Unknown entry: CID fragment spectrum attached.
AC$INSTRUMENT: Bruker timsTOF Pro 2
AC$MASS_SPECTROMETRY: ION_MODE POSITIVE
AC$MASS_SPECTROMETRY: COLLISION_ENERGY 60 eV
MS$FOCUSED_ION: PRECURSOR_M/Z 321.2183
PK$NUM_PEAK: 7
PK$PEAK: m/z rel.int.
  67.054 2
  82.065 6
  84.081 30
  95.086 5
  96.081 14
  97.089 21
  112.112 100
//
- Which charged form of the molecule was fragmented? [M+H]+
- Assigned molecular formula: C18H28N2O3
- Propose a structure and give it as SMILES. O=C(NCCc1ccc(OC)c(OC)c1)C1NCCCC1(C)C
